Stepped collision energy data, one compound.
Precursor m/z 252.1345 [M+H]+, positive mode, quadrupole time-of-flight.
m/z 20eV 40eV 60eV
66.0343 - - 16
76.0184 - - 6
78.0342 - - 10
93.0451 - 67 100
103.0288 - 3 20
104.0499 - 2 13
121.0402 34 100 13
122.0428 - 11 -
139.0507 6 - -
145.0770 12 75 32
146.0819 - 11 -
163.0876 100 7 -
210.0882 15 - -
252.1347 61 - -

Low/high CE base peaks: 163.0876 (C9H11N2O+) / 93.0451 (C5H5N2+).
- What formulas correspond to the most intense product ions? 210.0882 C9H12N3O3+; 163.0876 C9H11N2O+; 145.0770 C9H9N2+; 121.0402 C6H5N2O+; 104.0499 C7H6N+; 103.0288 C6H3N2+; 93.0451 C5H5N2+; 66.0343 C4H4N+
- Elemental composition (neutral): C12H17N3O3
- SMILES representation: CC(C)Nc1ncccc1C(=O)NC(C)C(=O)O
